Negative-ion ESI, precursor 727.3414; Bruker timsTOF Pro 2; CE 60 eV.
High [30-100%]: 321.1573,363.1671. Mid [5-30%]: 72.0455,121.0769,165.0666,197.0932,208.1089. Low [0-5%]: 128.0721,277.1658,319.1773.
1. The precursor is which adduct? [2M-H]-
2. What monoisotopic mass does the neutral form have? 364.1747
3. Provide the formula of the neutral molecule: C17H24N4O5
4. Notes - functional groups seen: carboxylic acid; amide; morpholine; pyrazole
5. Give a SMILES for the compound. O1CCN(C(=O)c2cc(C3CC3)n(C)n2)CC1CN(CC(=O)O)C(C)=O
